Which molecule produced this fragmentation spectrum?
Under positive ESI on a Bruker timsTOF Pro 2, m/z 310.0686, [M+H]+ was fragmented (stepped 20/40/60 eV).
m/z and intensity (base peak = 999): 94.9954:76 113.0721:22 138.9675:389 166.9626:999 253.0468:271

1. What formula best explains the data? C13H15N3O2S2
2. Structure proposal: CNC(=O)N1CCN(C(=O)c2cc3sccc3s2)CC1
